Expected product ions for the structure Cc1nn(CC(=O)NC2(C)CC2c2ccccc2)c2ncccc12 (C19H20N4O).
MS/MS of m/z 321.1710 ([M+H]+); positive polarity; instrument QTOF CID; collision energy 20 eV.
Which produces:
- TALL [over 30%]: 146.0720 [C8H8N3+] / 321.1713 [C19H21N4O+]
- MEDIUM [5 to 30%]: 131.0863 [C10H11+] / 134.0720 [C7H8N3+] / 148.1128 [C10H14N+] / 160.1128 [C11H14N+] / 191.0937 [C9H11N4O+]
- SHORT [up to 5%]: 217.1092 [C11H13N4O+]
